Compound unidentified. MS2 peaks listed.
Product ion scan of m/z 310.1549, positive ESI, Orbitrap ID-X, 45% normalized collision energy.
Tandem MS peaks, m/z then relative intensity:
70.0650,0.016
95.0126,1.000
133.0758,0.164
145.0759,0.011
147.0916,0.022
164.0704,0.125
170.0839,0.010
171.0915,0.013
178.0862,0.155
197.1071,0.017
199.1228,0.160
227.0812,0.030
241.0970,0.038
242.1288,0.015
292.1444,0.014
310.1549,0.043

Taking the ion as [M+H]+, the neutral mass is 310.1549 - 1.0073 = 309.1476 Da.
There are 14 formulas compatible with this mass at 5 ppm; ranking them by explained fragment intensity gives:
C18H19N3O2 -0.3 ppm, 100%
C15H20FN3O3 -4.0 ppm, 94%
C8H17F2N9O2 +1.0 ppm, 90%
Fragment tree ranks C18H19N3O2 first (-0.3 ppm, RDBE 11).
The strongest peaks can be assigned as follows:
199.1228 C13H15N2+, loss of C5H5NO2
178.0862 C10H12NO2+, loss of C8H8N2
164.0704 C9H10NO2+, loss of C9H10N2
133.0758 C8H9N2+, loss of C10H11NO2
95.0126 C5H3O2+, loss of C13H17N3
These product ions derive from Cn1c(C2CCCCN2C(=O)c2ccco2)nc2ccccc21, molecular formula C18H19N3O2.
